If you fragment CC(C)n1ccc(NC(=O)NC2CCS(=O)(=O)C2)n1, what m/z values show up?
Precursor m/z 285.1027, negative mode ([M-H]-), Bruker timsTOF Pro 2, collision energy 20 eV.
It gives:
63.963:5 78.986:95 81.034:18 82.041:3 96.046:32 124.087:66 134.026:5 160.007:100 167.094:4 221.142:6 285.103:36
CCS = 173.2
